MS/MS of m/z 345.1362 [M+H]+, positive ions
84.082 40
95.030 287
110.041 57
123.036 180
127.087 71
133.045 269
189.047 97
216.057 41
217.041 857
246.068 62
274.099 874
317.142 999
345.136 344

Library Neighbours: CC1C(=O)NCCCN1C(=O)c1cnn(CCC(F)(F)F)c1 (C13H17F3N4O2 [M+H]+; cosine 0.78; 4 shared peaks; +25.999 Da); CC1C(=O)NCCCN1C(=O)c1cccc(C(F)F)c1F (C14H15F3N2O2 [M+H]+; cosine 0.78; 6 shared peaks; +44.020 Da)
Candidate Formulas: C14H26F2O3S2 (-0.6 ppm), C17H17FN4O3 (+1.3 ppm), C12H26ClN2O5P (+6.2 ppm), C17H20ClF3N2 (+6.4 ppm), C13H13FN10O (+9.1 ppm); 73 CHNOPSFCl formulas within 10 ppm
Formula: C17H17FN4O3
Groups: amide, lactam, benzene ring, aryl fluoride
Smiles: CC1C(=O)NCCCN1C(=O)c1ccc(=O)n(-c2ccc(F)cc2)n1
Instrument: Bruker timsTOF Pro 2
Collision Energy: 20/40/60 eV combined
Ccs: 177.2
